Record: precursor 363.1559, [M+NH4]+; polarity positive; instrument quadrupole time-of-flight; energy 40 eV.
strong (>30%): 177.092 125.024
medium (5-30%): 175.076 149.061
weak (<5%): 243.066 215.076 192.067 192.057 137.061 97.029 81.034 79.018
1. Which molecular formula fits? C18H19NO6
2. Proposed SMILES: CC(C)(C(=O)NCc1ccc(C(=O)O)o1)c1ccc2c(c1)OCCO2
3. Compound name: 5-{[2-(2,3-dihydro-1,4-benzodioxin-6-yl)-2-methylpropanamido]methyl}furan-2-carboxylic acid
